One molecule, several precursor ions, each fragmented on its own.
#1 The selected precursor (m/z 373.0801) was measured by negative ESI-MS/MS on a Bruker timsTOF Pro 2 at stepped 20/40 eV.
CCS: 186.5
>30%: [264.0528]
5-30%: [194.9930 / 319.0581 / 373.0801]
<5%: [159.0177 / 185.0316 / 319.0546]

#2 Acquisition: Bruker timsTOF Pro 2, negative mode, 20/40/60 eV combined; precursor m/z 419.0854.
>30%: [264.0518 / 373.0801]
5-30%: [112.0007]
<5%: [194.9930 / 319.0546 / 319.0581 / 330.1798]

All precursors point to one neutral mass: 374.0874 from 373.0801 as [M-H]-; 374.0872 from 419.0854 as [M+HCOO]-.
Question: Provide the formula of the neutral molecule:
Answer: C14H14ClF3N6O
Question: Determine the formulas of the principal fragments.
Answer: from the [M-H]- precursor, 264.0528 C10H10ClF3N3-; 194.9930 C6H3ClF3N2-
Question: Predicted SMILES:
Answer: O=C(Cn1ccnn1)N1CCN(c2ncc(C(F)(F)F)cc2Cl)CC1
